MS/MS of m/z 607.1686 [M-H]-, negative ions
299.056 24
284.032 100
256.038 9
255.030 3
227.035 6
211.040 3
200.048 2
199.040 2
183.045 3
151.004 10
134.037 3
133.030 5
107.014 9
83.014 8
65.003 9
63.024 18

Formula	C28H32O15
Fragments	299.056 C16H11O6-; 284.032 C15H8O6-; 256.038 C14H8O5-; 151.004 C7H3O4-; 107.014 C6H3O2-; 83.014 C4H3O2-; 65.003 C4HO-; 63.024 C5H3-
Np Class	Shikimates and Phenylpropanoids > Flavonoids > Flavones
Name	Neodiosmin
Smiles	COc1ccc(-c2cc(=O)c3c(O)cc(OC4OC(CO)C(O)C(O)C4OC4OC(C)C(O)C(O)C4O)cc3o2)cc1O
Main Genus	Citrus
Instrument	Orbitrap ID-X, MSn scans merged into one pseudo-MS2
Collision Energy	merged NCE 20/40/45/60
